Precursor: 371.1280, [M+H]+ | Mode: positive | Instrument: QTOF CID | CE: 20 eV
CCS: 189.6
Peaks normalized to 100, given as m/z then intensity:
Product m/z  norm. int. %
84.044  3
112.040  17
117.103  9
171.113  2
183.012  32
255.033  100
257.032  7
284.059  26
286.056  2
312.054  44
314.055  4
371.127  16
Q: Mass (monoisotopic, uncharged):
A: 370.1199
Q: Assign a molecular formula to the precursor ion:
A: C16H23N2O6S+
Q: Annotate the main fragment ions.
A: 312.054 C13H14NO6S+, 284.059 C12H14NO5S+, 255.033 C11H11O5S+, 183.012 C8H7O3S+, 112.040 C5H6NO2+
Q: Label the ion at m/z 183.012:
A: C8H7O3S+
Q: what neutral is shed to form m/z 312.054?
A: C3H9N
Q: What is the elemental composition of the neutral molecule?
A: C16H22N2O6S
Q: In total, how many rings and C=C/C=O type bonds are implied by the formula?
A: 7
Q: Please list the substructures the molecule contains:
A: amide, benzene ring
Q: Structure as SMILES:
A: CC(C)NC(=O)CNC(=O)CCS(=O)(=O)c1ccc2c(c1)OCCO2
